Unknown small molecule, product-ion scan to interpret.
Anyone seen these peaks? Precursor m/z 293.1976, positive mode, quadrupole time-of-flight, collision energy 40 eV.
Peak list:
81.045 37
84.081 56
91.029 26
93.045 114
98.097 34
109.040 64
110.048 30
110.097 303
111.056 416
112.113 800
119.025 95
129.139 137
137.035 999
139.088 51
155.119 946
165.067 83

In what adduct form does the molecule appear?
[M+H]+
Neutral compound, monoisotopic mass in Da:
292.1899
Assigned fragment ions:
155.119 C8H15N2O+, 137.035 C6H5N2O2+, 112.113 C7H14N+
Fragment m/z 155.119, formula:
C8H15N2O+
Seeing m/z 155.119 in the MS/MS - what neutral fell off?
C7H10N2O
What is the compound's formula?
C15H24N4O2
SMILES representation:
CCOc1ncccc1NC(=O)NCC1CCCN(C)C1
